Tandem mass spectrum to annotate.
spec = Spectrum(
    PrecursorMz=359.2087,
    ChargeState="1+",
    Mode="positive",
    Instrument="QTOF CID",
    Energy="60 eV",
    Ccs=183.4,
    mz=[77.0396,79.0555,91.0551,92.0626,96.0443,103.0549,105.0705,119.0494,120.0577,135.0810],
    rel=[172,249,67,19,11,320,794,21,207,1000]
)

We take [M+H]+, so the intact neutral weighs 359.2087 - 1.0073 = 358.2014 Da.
formula_candidates=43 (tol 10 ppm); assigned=C19H26N4O3; error=+2.6 ppm; rdbe=9
Annotated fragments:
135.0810 C9H11O+, loss of C10H16N4O2
105.0705 C8H9+, loss of C11H18N4O3
103.0549 C8H7+, loss of C11H20N4O3
91.0551 C7H7+, loss of C12H20N4O3; benzyl/tropylium
79.0555 C6H7+, loss of C13H20N4O3
77.0396 C6H5+, loss of C13H22N4O3; phenyl
Product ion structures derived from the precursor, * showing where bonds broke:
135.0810 *CCc1ccc(OC)cc1
105.0705 *CCc1ccc(*)cc1
103.0549 *CCc1ccc(*)cc1
91.0551 *Cc1ccc(*)cc1
Result: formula C19H26N4O3, SMILES COc1ccc(CCN2CCN(C(=O)NCc3cc(C)on3)CC2)cc1
